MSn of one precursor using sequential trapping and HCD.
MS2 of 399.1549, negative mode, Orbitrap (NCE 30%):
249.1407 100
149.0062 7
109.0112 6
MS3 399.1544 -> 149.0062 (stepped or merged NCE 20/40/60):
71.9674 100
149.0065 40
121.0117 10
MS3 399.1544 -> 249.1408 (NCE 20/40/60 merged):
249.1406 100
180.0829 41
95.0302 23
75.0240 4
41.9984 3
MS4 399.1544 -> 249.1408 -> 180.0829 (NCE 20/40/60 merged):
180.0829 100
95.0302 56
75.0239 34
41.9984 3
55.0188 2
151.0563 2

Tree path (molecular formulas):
C22H24FN2O2S- -(C14H19FN2O)-> C8H5OS-
C22H24FN2O2S- -(C8H6OS)-> C14H18FN2O- -(C4H7N)-> C10H11FNO-
1. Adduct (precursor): [M-H]-
2. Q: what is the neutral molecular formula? C22H25FN2O2S
3. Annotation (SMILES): CC1(C(=O)NCc2cccc(F)c2)CCCN(C(=O)CSc2ccccc2)C1
4. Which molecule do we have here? N-[(3-FLUOROPHENYL)METHYL]-3-METHYL-1-[2-(PHENYLSULFANYL)ACETYL]PIPERIDINE-3-CARBOXAMIDE
